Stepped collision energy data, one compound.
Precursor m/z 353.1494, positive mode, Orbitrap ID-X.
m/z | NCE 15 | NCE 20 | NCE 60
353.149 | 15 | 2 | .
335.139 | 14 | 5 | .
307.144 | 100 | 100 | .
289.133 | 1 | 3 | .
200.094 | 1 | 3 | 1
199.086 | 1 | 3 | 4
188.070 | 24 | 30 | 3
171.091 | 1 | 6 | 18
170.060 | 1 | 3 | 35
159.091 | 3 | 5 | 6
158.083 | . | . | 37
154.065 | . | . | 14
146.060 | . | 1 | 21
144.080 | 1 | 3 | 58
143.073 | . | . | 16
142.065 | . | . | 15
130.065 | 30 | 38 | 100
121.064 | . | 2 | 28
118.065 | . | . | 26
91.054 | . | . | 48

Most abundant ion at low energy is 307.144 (C19H19N2O2+); at high energy it is 130.065 (C9H8N+).
1. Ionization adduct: [M+H]+
2. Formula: C20H20N2O4
3. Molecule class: Amino acids, peptides, and analogues
4. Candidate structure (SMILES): Cc1ccccc1OCC(=O)NC(Cc1c[nH]c2ccccc12)C(=O)O
